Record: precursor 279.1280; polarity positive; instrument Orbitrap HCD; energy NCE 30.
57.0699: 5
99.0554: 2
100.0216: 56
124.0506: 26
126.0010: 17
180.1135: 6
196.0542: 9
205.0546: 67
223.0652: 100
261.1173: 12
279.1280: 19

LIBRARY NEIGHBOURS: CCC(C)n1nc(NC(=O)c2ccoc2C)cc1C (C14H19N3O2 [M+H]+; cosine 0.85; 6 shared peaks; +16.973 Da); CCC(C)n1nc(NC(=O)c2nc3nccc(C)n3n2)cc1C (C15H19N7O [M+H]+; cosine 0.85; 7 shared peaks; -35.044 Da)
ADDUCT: [M+H]+
NEUTRAL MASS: 278.1201
CANDIDATE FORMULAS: C14H24Cl2O (+1.1 ppm), C10H19FN4O2S (-2.0 ppm), C13H18N4OS (+2.1 ppm), C12H23ClN2OS (-4.5 ppm); 12 CHNOPSFCl formulas within 5 ppm
FORMULA: C13H18N4OS
SMILES: CCC(C)n1nc(NC(=O)c2scnc2C)cc1C
